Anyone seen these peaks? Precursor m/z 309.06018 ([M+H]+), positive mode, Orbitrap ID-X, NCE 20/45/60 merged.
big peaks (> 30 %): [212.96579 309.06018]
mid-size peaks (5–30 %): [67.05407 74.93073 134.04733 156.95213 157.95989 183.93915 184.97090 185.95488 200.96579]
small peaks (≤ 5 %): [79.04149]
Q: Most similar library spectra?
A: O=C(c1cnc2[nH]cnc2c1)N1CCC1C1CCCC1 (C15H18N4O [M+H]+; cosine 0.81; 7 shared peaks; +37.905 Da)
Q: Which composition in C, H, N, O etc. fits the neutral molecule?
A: C14H17BrN2O
Q: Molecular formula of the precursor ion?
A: C14H18BrN2O+
Q: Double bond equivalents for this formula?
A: 7
Q: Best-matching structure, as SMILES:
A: O=C(NCCC1=CCCCC1)c1cncc(Br)c1
Q: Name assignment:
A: 5-bromo-N-[2-(1-cyclohexen-1-yl)ethyl]nicotinamide
